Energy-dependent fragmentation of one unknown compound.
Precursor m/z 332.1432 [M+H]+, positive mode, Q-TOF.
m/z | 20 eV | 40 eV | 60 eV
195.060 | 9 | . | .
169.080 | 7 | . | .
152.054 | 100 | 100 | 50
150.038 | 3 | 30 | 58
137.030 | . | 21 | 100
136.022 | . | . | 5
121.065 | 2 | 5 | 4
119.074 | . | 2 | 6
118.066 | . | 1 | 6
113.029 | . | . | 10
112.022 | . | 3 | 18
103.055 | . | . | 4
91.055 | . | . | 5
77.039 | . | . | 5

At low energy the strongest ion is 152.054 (C8H10NS+), but at high energy 137.030 (C7H7NS+) outgrows it.
Q: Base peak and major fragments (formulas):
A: 152.054 C8H10NS+, 150.038 C8H8NS+, 137.030 C7H7NS+, 112.022 C5H6NS+
Q: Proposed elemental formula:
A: C17H21N3O2S
Q: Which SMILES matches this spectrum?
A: Cc1csc(C(NC(=O)NC(C)c2cccc(O)c2)C2CC2)n1
